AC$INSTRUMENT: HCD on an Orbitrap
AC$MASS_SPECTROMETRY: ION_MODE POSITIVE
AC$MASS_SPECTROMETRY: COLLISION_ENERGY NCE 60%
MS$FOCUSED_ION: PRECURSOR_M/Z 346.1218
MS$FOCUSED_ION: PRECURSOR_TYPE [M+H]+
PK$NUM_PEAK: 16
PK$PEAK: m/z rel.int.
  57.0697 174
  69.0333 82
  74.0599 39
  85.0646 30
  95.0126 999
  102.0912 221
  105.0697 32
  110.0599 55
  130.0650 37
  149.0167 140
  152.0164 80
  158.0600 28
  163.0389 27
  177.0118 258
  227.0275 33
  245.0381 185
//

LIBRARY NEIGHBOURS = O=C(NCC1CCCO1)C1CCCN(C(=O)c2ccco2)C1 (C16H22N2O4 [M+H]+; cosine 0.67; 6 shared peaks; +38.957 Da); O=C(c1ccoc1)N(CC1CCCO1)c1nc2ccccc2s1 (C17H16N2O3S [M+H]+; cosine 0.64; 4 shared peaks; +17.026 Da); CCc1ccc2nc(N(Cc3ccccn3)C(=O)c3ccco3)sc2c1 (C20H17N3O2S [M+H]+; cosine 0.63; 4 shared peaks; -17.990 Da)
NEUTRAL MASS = 345.1147
CANDIDATE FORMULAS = C17H19N3O3S (-0.5 ppm), C18H12FN7 (+2.0 ppm), C14H20FN3O4S (-3.9 ppm); 35 CHNOPSFCl formulas within 5 ppm
FORMULA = C17H19N3O3S
SMILES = CCCCC(=O)NC(=S)Nc1cccc(NC(=O)c2ccco2)c1
